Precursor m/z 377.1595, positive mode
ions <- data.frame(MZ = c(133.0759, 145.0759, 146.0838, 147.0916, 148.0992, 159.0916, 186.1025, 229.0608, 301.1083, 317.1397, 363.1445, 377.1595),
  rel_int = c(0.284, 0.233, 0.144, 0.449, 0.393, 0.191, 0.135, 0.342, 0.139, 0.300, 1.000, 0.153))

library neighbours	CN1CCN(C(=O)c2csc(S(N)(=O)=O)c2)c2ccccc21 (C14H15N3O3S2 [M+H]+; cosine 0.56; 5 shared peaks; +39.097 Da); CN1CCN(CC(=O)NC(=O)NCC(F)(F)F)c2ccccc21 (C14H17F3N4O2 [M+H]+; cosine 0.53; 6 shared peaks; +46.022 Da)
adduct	[M+H]+
candidate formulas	C16H21ClN8O (-1.2 ppm), C14H25N4O6P (+2.8 ppm), C21H20N4O3 (-3.5 ppm); 54 CHNOPSFCl formulas within 5 ppm
formula	C21H20N4O3
smiles	COC(=O)c1cc(C(=O)N2CCN(C)c3ccccc32)n(-c2ccccc2)n1
instrument	Orbitrap ID-X
collision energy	NCE 20/30/60 merged
